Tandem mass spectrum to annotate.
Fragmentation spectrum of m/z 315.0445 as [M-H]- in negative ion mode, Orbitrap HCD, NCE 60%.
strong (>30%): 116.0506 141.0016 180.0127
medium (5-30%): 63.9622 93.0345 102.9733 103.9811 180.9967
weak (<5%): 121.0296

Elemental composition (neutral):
C15H12N2O4S
Detected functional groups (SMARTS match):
lactam; benzene ring
Please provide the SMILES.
O=C1NN=C(CS(=O)(=O)c2ccccc2)Oc2ccccc21
